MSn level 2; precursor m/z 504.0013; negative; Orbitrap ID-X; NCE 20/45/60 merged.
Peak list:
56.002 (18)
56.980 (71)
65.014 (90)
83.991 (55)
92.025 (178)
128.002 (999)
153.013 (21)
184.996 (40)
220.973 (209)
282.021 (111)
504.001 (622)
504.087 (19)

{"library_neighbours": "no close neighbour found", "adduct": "[M-H]-", "formula": "C17H12Cl2F3N7O2S", "fragments": "128.002 C4H3ClN3-, 92.025 C4H2N3-, 83.991 C3H2NS-", "class": "Organoheterocyclic compounds > Diazines > Pyrimidines and pyrimidine derivatives", "smiles": "c1nc(NC(=O)c2cnc(C(C)NC(=O)c3ncnc(N)c3Cl)s2)cc(C(F)(F)F)c1Cl"}
